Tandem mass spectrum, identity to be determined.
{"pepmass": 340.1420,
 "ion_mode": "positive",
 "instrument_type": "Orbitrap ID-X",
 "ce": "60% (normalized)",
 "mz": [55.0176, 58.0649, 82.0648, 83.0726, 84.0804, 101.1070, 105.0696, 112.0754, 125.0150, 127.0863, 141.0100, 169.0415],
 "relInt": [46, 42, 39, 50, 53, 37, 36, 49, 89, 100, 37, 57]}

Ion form [M+H]+; neutral M computed as 340.1420 - 1.0073 = 339.1347.
Q: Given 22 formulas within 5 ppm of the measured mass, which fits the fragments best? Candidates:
C16H22ClN3O3 -0.7 ppm, 100%
C10H23ClN7O2P +2.3 ppm, 100%
C9H22ClN9OS -2.7 ppm, 100%
Fragment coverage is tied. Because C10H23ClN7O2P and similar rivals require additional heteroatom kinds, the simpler C16H22ClN3O3 is chosen (-0.7 ppm; RDBE 7).
Main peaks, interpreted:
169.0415 C9H10ClO+, loss of C7H13N3O2
127.0863 C6H11N2O+, loss of C10H12ClNO2
125.0150 C7H6Cl+, loss of C9H17N3O3; chlorobenzyl
112.0754 C6H10NO+, loss of C10H13ClN2O2
84.0804 C5H10N+, loss of C11H13ClN2O3
83.0726 C5H9N+, loss of C11H14ClN2O3
55.0176 C3H3O+, loss of C13H20ClN3O2
Give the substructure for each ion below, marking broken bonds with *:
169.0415 *C(C)Oc1ccc(Cl)cc1C
125.0150 *c1ccc(Cl)cc1C
55.0176 *C(=O)C(*)C
Identified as NC(=O)N1CCCN(C(=O)C(C)Oc2ccc(Cl)cc2C)CC1 (molecular formula C16H22ClN3O3).
